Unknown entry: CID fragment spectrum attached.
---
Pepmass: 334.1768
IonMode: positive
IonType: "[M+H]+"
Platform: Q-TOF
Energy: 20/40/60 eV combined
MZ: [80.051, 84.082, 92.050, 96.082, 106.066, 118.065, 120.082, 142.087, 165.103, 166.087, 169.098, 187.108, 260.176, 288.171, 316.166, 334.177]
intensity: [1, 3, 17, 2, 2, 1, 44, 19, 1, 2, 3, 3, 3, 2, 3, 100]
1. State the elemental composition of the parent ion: C17H24N3O4+
2. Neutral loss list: H2O (water) to 316.166
3. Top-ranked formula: C17H23N3O4
4. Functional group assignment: carboxylic acid, amide, lactam, pyridine
5. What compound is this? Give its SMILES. CC(C)(C(=O)NC1CCCCN(CC(=O)O)C1=O)c1cccnc1
